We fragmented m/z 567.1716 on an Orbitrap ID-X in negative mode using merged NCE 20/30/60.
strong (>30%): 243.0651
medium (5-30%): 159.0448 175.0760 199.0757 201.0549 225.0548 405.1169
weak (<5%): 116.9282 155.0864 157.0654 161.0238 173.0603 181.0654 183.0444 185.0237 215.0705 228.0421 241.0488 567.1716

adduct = [M-H]-
neutral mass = 568.1792
precursor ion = C26H31O14-
formula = C26H32O14
name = Mulberroside A
smiles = OCC1OC(Oc2cc(O)cc(C=Cc3ccc(OC4OC(CO)C(O)C(O)C4O)cc3O)c2)C(O)C(O)C1O
